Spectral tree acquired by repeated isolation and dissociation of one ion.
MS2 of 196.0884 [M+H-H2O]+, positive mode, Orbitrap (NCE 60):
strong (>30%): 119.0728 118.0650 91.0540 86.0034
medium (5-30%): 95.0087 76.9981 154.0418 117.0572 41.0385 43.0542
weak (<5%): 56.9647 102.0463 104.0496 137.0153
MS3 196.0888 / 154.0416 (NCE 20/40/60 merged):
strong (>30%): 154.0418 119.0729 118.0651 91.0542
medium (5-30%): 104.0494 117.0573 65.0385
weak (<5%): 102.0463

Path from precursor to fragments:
C11H15ClN+, minus C3H6 gives C8H9ClN+
1. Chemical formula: C11H16ClNO
2. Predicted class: Benzenoids > Benzene and substituted derivatives > Halobenzenes
3. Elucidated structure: CC(C)NCC(O)c1ccccc1Cl
4. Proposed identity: Clorprenaline
